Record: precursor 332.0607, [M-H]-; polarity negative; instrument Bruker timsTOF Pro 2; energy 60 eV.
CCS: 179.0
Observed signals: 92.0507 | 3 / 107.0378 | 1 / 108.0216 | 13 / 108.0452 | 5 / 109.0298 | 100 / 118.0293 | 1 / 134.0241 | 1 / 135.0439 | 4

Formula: C16H15NO5S
Fragments: 135.0439 C8H7O2-; 109.0298 C6H5O2-; 108.0216 C6H4O2-
Groups: carboxylic acid; amide; benzene ring; thiophene
Smiles: c12ccccc1OC(C(=O)NC(CC(=O)O)c1cccs1)CO2
